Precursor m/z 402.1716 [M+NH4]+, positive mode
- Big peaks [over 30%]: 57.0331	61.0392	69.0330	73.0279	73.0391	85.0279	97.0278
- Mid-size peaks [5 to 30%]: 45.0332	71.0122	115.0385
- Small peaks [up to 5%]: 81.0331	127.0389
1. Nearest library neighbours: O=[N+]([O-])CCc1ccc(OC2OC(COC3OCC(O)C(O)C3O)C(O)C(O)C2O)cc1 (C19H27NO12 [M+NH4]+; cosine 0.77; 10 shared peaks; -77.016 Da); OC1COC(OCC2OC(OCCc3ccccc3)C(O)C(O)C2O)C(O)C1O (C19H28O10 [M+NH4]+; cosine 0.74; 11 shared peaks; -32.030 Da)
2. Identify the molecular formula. C13H24N2O11
3. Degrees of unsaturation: 3
4. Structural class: Organic oxygen compounds > Organooxygen compounds
5. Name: Macrozamin
6. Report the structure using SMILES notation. C[N+]([O-])=NCOC1OC(COC2OCC(O)C(O)C2O)C(O)C(O)C1O
7. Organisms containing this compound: Cycas revoluta, Cycas media
8. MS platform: Orbitrap ID-X
9. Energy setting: NCE 60
